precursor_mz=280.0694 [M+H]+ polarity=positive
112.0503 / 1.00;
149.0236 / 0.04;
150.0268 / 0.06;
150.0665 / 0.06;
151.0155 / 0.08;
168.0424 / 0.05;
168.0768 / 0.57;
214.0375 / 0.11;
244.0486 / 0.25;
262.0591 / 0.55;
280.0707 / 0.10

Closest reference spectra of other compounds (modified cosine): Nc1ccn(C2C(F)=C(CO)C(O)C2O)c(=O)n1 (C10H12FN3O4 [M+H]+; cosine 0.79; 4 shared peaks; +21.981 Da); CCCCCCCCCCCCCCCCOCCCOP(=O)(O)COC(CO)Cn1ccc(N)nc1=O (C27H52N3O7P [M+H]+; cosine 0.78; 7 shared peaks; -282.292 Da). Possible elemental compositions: C8H14N3O6P (+0.4 ppm), C7H16ClF2N3O2S (+0.5 ppm), C16H7F2N3 (+4.7 ppm); 17 CHNOPSFCl formulas within 5 ppm. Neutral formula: C8H14N3O6P. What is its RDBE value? 4. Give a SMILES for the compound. Nc1ccn(CC(CO)OCP(=O)(O)O)c(=O)n1. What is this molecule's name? Cidofovir. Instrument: Orbitrap ID-X. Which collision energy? 30% (normalized).
